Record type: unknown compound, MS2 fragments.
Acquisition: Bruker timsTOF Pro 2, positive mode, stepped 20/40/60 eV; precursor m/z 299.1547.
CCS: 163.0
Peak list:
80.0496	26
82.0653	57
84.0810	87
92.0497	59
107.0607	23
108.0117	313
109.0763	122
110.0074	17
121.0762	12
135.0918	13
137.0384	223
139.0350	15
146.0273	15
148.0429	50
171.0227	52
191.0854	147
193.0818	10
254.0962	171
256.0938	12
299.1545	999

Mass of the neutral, [M+H]+ basis: 299.1547 - 1.0073 = 298.1474 Da
Mass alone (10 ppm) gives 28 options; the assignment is C13H22N4O2S, error +3.6 ppm, RDBE 5.
Diagnostic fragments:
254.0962 C11H16N3O2S+, loss of dimethylamine or ethylamine (C2H7N)
191.0854 C7H15N2O2S+, loss of C6H8N2
171.0227 C6H7N2O2S+, loss of C7H16N2
148.0429 C5H10NO2S+, loss of C8H13N3
109.0763 C6H9N2+, loss of C7H14N2O2S
108.0117 C2H6NO2S+, loss of C11H17N3
92.0497 C6H6N+, loss of C7H17N3O2S
84.0810 C5H10N+, loss of C8H13N3O2S; tetrahydropyridinium (piperidine type)
82.0653 C5H8N+, loss of C8H15N3O2S
Here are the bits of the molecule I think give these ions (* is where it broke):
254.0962 *S(=O)(=O)N1CCC(Nc2cccc(C)n2)CC1
191.0854 *C1CCN(S(=O)(=O)N(C)C)CC1
148.0429 *C1CCN(S(*)(=O)=O)CC1
109.0763 *Nc1cccc(C)n1
The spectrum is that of N,N-dimethyl-4-[(6-methylpyridin-2-yl)amino]piperidine-1-sulfonamide, C13H22N4O2S, SMILES Cc1cccc(NC2CCN(S(=O)(=O)N(C)C)CC2)n1.
